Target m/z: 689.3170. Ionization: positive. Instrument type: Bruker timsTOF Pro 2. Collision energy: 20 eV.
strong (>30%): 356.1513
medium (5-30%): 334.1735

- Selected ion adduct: [2M+Na]+
- Determine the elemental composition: C16H23N5OS
